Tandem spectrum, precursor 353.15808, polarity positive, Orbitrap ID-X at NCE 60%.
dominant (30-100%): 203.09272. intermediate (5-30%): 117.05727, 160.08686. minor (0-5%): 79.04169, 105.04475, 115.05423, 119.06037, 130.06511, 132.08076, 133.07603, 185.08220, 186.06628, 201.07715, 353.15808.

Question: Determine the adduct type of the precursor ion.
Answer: [M+H]+
Question: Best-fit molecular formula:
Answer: C17H19F3N4O
Question: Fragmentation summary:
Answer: 203.09272 C10H11N4O+; 185.08220 C10H9N4+; 160.08686 C9H10N3+
Question: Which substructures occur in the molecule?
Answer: amide; pyridine; pyrazole; trifluoromethyl
Question: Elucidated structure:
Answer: Cn1nc(-c2cccnc2)cc1C(=O)NC1(C(F)(F)F)CCCCC1
